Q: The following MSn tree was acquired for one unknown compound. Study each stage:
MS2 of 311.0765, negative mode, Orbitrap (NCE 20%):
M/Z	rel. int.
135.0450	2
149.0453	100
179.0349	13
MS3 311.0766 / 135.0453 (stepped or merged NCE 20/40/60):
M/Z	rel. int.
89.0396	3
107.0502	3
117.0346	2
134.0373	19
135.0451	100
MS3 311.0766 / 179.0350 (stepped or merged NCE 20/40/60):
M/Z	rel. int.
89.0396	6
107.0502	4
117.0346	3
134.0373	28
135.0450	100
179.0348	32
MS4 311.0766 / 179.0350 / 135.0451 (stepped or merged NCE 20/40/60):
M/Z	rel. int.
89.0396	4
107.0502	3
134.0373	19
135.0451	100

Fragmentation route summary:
C14H15O8-, minus C6H8O6 gives C8H7O2-
C14H15O8-, minus C5H8O4 gives C9H7O4-, minus CO2 gives C8H7O2-
Q: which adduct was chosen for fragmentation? [M-H]-
What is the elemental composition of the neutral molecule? C14H16O8
Identify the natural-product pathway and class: Shikimates and Phenylpropanoids / Phenylpropanoids (C6-C3) / Cinnamic acids and derivatives
Structure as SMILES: CC(OC(=O)C=Cc1ccc(O)c(O)c1)(C(=O)O)C(O)CO
Identify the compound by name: (2S,3S)-2-[(E)-3-(3,4-dihydroxyphenyl)prop-2-enoyl]oxy-3,4-dihydroxy-2-methylbutanoic acid
What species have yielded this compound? Bidens pilosa
